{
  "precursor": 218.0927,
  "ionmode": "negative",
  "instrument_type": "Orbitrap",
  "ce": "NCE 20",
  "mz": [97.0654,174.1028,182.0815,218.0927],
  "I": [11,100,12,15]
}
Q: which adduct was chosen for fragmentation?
[M-H]-
MolecularFormula:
C11H13N3O2
Parent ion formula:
C11H12N3O2-
Note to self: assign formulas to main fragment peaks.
174.1028 C10H12N3-
Losses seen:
CO2 (carbon dioxide) to 174.1028
Deduced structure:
CCC(C)n1ncc2cc(C(=O)O)cnc21
